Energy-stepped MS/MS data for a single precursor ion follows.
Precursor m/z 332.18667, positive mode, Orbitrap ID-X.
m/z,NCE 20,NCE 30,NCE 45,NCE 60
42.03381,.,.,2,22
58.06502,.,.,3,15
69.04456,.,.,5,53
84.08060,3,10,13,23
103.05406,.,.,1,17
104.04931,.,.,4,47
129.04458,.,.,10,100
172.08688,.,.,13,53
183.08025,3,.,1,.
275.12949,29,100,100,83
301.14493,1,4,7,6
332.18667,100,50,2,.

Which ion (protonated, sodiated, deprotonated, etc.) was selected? [M+H]+
Exercise: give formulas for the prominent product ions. 275.12949 C17H15N4+; 84.08060 C5H10N+; 69.04456 C3H5N2+; 58.06502 C3H8N+; 42.03381 C2H4N+
Formula: C20H21N5
Q: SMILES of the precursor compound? CN1CCN(c2nnc(-c3ccccc3)c(-c3ccccc3)n2)CC1
